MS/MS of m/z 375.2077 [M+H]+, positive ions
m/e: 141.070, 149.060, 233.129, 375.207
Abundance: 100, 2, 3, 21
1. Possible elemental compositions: C17H31F4O2P (+1.7 ppm), C24H26N2O2 (+2.7 ppm), C16H27F5N2O2 (+3.1 ppm), C11H28F2N8O2S (-5.3 ppm); 60 CHNOPSFCl formulas within 10 ppm
2. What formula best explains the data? C24H26N2O2
3. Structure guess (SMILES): C(=O)(c1ccc(COC)cc1)N1CCN(Cc2cccc3ccccc23)CC1
4. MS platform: Bruker timsTOF Pro 2
5. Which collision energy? 20 eV
6. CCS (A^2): 201.3
